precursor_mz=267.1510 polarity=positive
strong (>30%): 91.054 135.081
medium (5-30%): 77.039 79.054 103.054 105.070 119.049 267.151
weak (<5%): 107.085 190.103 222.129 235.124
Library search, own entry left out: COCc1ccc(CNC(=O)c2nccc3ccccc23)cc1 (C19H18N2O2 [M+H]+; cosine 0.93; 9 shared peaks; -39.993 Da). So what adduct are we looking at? [M+H]+. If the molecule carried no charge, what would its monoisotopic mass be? 266.1431. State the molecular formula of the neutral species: C14H19FN2O2. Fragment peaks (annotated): 135.081 C9H11O+, 119.049 C8H7O+, 105.070 C8H9+, 103.054 C8H7+, 91.054 C7H7+. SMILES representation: C1C(F)CC(C(N)=O)N1Cc1ccc(COC)cc1. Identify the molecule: (2S,4R)-4-fluoro-1-{[4-(methoxymethyl)phenyl]methyl}pyrrolidine-2-carboxamide. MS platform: Bruker timsTOF Pro 2. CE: stepped 20/40/60 eV. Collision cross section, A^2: 161.8.
